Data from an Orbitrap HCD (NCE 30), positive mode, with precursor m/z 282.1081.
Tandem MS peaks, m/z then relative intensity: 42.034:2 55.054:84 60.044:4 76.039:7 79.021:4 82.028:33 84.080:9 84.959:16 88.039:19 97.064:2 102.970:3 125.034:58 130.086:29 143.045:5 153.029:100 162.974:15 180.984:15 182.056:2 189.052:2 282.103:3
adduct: [M+H]+
fragments: 153.029 C6H5N2O3+; 130.086 C6H12NO2+; 125.034 C5H5N2O2+; 82.028 C4H4NO+; 55.054 C4H7+
formula: C12H15N3O5
rdbe: 7
groups: carboxylic acid, amide, pyrimidine
smiles: C(=O)(Cn1ccc(=O)[nH]c1=O)N(CC(=O)O)CC1CC1
